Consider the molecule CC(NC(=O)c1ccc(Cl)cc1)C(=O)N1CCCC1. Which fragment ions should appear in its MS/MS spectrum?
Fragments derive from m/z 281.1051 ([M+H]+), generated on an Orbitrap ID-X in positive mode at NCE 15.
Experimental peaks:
# HIGH (above 30% of base peak)
72.081
# MID (5-30%)
182.037, 210.032
# LOW (below 5%)
138.995
